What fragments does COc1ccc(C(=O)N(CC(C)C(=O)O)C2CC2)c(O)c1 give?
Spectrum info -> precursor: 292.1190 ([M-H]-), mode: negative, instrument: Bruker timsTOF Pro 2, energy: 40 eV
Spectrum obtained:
m/z 108.0222 : 57% | 123.0448 : 12% | 135.0088 : 42% | 136.0168 : 100% | 142.0875 : 17% | 162.0200 : 36% | 191.0594 : 42% | 206.0826 : 43%.
